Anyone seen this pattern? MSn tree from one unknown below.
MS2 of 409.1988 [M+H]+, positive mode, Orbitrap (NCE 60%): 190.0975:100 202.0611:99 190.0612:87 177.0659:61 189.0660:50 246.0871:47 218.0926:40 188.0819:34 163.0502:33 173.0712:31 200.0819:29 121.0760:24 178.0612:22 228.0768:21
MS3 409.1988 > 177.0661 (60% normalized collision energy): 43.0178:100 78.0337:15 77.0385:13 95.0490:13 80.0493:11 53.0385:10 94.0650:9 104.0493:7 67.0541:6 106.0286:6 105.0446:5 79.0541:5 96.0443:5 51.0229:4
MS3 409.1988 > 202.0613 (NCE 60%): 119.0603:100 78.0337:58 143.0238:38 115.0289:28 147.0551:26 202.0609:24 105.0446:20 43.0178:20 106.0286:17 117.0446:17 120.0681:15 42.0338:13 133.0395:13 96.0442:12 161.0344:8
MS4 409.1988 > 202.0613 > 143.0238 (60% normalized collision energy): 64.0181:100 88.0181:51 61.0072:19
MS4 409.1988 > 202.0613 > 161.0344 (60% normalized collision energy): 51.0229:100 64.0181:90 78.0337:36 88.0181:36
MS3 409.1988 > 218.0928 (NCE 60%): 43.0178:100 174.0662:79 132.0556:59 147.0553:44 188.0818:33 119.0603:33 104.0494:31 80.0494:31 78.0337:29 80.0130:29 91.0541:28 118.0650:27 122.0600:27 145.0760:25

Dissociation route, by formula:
C21H25N6O3+ -(C11H17N3O)-> C10H8N3O2+ -(C2H5NO)-> C8H3N2O+
C21H25N6O3+ -(C11H17N3O)-> C10H8N3O2+ -(C2H3N)-> C8H5N2O2+
C21H25N6O3+ -(C10H13N3O)-> C11H12N3O2+
Formula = C21H24N6O3
Class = Diazinanes / Piperazines
Name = 4-{6-METHYL-5-[4-(PYRIDIN-2-YL)PIPERAZINE-1-CARBONYL]FURO[2,3-D]PYRIMIDIN-4-YL}MORPHOLINE
Smiles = Cc1oc2ncnc(N3CCOCC3)c2c1C(=O)N1CCN(c2ccccn2)CC1
